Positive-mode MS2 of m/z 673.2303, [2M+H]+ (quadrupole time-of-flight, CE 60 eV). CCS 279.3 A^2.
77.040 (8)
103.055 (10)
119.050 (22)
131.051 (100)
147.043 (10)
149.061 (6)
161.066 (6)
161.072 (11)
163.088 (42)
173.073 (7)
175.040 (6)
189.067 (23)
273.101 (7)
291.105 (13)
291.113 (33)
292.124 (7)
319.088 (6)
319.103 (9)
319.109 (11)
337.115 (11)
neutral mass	336.1110
formula	C19H16N2O4
fragments	319.109 C19H15N2O3+; 291.113 C18H15N2O2+; 189.067 C10H9N2O2+; 163.088 C9H11N2O+; 161.072 C9H9N2O+; 147.043 C9H7O2+; 131.051 C9H7O+; 119.050 C8H7O+
smiles	O=C1CCc2cc(NC(=O)C3Cc4ccccc4C(=O)O3)ccc2N1
